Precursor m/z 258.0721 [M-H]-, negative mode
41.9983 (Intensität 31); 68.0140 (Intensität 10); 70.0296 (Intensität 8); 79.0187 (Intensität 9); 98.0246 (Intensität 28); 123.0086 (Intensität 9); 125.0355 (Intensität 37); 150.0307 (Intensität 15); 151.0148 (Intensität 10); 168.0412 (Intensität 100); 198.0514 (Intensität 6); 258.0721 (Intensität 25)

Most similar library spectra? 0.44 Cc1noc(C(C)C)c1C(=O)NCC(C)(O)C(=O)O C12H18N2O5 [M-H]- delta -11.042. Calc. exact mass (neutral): 259.0804. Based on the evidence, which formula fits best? C9H13N3O6. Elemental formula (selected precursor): C9H12N3O6-. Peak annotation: 168.0412 C6H6N3O3-; 125.0355 C5H5N2O2-; 41.9983 CNO-. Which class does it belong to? 3-ribofuranosylpyrazoles. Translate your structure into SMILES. NC(=O)c1n[nH]c(C2OC(CO)C(O)C2O)c1O. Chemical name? Pyrazofurin. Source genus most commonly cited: Streptomyces. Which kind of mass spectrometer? Orbitrap ID-X, MSn scans merged into one pseudo-MS2. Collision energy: merged NCE 20/30/40/60.
